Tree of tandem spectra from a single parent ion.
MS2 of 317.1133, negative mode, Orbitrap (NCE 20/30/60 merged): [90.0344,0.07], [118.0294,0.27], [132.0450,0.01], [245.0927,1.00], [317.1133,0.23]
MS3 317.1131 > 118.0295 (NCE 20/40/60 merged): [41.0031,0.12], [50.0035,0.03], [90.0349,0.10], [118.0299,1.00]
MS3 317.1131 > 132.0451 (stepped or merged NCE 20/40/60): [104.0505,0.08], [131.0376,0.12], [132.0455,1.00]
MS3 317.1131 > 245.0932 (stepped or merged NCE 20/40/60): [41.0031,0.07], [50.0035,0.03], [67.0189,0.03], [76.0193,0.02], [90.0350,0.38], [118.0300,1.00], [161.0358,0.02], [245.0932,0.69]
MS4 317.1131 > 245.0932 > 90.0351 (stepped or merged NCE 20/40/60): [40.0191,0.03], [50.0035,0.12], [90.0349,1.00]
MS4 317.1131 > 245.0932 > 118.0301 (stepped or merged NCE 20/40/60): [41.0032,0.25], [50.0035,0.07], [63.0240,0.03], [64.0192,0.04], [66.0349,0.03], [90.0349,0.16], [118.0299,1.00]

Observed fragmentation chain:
C16H17N2O5- -(C9H13NO4)-> C7H4NO-
C16H17N2O5- -(C8H11NO4)-> C8H6NO-
C16H17N2O5- -(C3H4O2)-> C13H13N2O3- -(C7H9NO3)-> C6H4N-
C16H17N2O5- -(C3H4O2)-> C13H13N2O3- -(C6H9NO2)-> C7H4NO-
What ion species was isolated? [M-H]-. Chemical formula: C16H18N2O5. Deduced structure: O=C(O)CCN(C(=O)c1nccc2occc12)C1CCOCC1.
